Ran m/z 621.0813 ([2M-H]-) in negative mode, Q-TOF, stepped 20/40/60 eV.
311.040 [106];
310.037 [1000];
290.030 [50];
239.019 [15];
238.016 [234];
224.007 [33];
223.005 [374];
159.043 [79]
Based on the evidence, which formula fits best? C11H12F3NO4S
Top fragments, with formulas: 290.030 C11H10F2NO4S-
Name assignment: (2S)-2-[4-(2,2,2-trifluoroethyl)benzenesulfonamido]propanoic acid
Structure, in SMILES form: CC(NS(=O)(=O)c1ccc(CC(F)(F)F)cc1)C(=O)O
